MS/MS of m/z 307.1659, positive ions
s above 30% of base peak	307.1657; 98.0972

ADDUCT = [M+H]+
NEUTRAL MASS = 306.1580
FORMULA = C16H22N2O4
SMILES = CN1CCCCC1C(=O)NCCOc1ccc(C(=O)O)cc1
INSTRUMENT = Bruker timsTOF Pro 2
COLLISION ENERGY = 20 eV
CCS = 175.8
